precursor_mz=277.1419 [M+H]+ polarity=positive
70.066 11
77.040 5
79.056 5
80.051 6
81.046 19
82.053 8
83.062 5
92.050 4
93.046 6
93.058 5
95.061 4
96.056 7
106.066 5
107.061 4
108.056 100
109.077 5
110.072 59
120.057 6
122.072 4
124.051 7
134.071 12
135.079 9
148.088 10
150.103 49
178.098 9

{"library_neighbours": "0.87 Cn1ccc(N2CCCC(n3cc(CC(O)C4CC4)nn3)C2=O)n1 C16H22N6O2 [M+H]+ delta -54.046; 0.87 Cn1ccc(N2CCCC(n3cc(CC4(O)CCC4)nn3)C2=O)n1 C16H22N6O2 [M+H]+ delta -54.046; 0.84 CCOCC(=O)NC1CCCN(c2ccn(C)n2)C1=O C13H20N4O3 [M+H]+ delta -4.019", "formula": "C12H16N6O2", "fragments": "150.103 C8H12N3+, 134.071 C7H8N3+, 110.072 C5H8N3+, 108.056 C5H6N3+, 81.046 C4H5N2+", "smiles": "Cn1ccc(N2CCCC(n3cc(CO)nn3)C2=O)n1", "instrument": "Bruker timsTOF Pro 2", "collision_energy": "60 eV", "ccs": "167.4"}
